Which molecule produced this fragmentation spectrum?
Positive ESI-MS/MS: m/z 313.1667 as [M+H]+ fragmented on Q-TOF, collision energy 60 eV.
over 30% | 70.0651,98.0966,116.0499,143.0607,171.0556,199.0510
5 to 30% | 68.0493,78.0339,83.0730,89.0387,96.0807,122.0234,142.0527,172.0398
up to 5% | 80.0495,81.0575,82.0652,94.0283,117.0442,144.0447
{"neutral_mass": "312.1586", "fragments": "199.0510 C11H7N2O2+; 171.0556 C10H7N2O+; 143.0607 C9H7N2+; 98.0966 C6H12N+; 70.0651 C4H8N+", "formula": "C17H20N4O2", "smiles": "C1CC(NC(=O)c2cccnc2Oc2cccnc2)CN(C)C1", "name": "N-(1-methylpiperidin-3-yl)-2-(pyridin-3-yloxy)pyridine-3-carboxamide"}
